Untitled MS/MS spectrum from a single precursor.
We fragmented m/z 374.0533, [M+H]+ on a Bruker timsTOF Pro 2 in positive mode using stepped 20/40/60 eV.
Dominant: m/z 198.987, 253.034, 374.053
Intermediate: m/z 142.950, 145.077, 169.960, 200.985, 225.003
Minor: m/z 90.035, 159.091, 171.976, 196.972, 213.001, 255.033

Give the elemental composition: C14H20BrN3O2S
Translate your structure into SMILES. Cc1nc(N2CCC(N3CCCS3(=O)=O)CC2)ccc1Br
